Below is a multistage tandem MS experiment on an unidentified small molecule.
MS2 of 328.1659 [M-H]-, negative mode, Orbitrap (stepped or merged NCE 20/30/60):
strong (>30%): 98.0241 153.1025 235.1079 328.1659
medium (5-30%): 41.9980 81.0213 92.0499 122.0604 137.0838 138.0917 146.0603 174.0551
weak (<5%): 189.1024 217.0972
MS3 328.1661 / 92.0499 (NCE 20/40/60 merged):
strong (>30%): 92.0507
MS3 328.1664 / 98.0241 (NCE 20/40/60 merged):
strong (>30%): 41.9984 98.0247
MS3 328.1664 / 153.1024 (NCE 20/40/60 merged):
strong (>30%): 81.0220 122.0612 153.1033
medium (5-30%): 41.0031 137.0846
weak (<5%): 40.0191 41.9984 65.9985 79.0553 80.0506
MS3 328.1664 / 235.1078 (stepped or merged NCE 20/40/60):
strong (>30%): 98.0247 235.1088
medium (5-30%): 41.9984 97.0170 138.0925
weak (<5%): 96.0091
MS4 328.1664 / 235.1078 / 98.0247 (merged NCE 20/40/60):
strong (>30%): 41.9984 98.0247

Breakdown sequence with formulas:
C18H22N3O3-, minus C12H16N2O3 gives C6H6N-
C18H22N3O3-, minus C14H18N2O gives C4H4NO2-
C18H22N3O3-, minus C10H9NO2 gives C8H13N2O-
C18H22N3O3-, minus C6H7N gives C12H15N2O3-, minus C8H11NO gives C4H4NO2-
1. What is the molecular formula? C18H23N3O3
2. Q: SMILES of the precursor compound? c1ccccc1NC(=O)CCC(=O)NN=C1CC(=O)CC(C)(C)C1
